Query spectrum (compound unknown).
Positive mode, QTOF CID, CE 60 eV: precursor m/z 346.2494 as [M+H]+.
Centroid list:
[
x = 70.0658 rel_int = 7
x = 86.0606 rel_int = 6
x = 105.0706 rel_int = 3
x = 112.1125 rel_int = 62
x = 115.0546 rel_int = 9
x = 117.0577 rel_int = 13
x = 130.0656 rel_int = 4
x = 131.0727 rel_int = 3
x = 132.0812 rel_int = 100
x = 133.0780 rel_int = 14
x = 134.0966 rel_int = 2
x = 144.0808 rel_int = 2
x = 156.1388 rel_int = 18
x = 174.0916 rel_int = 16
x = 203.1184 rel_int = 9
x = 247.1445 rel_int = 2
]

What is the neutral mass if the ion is [M+H]+? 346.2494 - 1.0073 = 345.2421 Da.
My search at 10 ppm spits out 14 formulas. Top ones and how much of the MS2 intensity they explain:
C20H31N3O2 +1.4 ppm, 91%
C18H36NO3P -3.4 ppm, 38%
C13H28FN9O +5.9 ppm, 40%
C16H27N9 +9.2 ppm, 71%
C16H27N9 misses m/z 247.1445; C20H31N3O2 gets it as C14H19N2O2+.
Formula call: C20H31N3O2 | +1.4 ppm | RDBE 7
Here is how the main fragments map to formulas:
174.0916 C11H12NO+, loss of C9H20N2O
156.1388 C9H18NO+, loss of C11H14N2O
133.0780 C8H9N2+, loss of C12H23NO2
132.0812 C9H10N+, loss of C11H22N2O2
112.1125 C7H14N+, loss of C13H18N2O2
Cleaved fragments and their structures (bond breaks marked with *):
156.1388 *CC(O)CN1CCC(C)CC1
132.0812 *c1cccc2c1CCN(*)C2
112.1125 *CN1CCC(C)CC1
We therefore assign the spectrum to CC(=O)Nc1cccc2c1CCN(CC(O)CN1CCC(C)CC1)C2, a compound of formula C20H31N3O2.
